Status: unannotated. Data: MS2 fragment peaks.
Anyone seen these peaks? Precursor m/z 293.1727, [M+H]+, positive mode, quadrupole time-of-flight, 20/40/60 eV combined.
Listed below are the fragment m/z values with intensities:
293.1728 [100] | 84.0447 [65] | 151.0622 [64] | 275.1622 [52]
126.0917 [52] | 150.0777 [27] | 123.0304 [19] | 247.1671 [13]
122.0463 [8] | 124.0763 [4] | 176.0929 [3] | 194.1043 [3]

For [M+H]+ the neutral molecule weighs 293.1727 - 1.0073 = 292.1654.
18 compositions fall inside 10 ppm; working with C13H20N6O2 (+2.2 ppm; RDBE 7).
Main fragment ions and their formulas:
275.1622 C13H19N6O+, loss of water (H2O)
247.1671 C12H19N6+, loss of CH2O2
151.0622 C6H7N4O+, loss of C7H14N2O
150.0777 C6H8N5+, loss of C7H13NO2
126.0917 C7H12NO+, loss of C6H9N5O
124.0763 C7H10NO+, loss of C6H11N5O
123.0304 C4H3N4O+, loss of C9H18N2O
122.0463 C4H4N5+, loss of C9H17NO2
84.0447 C4H6NO+, loss of C9H15N5O
Fragment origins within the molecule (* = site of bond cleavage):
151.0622 *C(=O)c1nc2n(n1)CCCN2
126.0917 *C1CCN(C(C)C)C1=O
124.0763 *C1CCN(C(C)C)C1=O
The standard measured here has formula C13H20N6O2 and structure CC(C)N1CCC(NC(=O)c2nc3n(n2)CCCN3)C1=O.
Alternative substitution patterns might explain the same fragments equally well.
